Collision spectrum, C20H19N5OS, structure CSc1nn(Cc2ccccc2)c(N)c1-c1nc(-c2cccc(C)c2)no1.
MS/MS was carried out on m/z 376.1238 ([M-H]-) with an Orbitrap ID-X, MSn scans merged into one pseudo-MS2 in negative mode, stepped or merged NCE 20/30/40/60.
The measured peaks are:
Ion m/z | Rel. Int. [%]
184.0506 | 100
328.1184 | 80
41.9981 | 61
376.1215 | 54
46.9954 | 34
198.0663 | 22
259.0641 | 18
65.0140 | 18
211.0614 | 15
141.0452 | 13
108.0195 | 10
302.1153 | 6
225.0765 | 5
197.0585 | 5
285.1128 | 5
131.0604 | 4
238.0718 | 4
286.1203 | 4
41.0140 | 4
168.0095 | 3
